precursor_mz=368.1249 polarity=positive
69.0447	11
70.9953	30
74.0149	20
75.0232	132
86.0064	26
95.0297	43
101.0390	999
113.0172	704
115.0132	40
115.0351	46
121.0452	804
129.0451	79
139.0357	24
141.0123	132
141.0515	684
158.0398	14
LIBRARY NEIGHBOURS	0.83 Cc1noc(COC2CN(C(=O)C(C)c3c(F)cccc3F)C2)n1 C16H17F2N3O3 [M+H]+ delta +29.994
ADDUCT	[M+H]+
NEUTRAL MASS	367.1166
FORMULA	C17H19F2N3O2S
GROUPS	amide, benzene ring, thiazole, aryl fluoride
NAME	N-[4-({[1-(2,4-difluorophenyl)ethyl]carbamoyl}methyl)-1,3-thiazol-2-yl]-2-methylpropanamide
SMILES	CC(NC(=O)Cc1csc(NC(=O)C(C)C)n1)c1ccc(F)cc1F
INSTRUMENT	Bruker timsTOF Pro 2
COLLISION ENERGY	60 eV
CCS	192.4
